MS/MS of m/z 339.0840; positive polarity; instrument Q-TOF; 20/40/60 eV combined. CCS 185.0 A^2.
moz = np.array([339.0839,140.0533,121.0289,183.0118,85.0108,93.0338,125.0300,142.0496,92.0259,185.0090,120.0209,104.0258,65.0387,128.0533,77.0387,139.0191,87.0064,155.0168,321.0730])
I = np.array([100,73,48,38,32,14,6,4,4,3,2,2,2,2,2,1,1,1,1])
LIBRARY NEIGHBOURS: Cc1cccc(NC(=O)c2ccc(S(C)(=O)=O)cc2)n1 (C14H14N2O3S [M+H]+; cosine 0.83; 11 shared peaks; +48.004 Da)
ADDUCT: [M+H]+
FORMULA: C15H18N2O3S2
FRAGMENTS: 183.0118 C8H7O3S+; 140.0533 C7H10NS+; 125.0300 C6H7NS+
SMILES: CCc1nc(CCNC(=O)c2ccc(S(C)(=O)=O)cc2)cs1
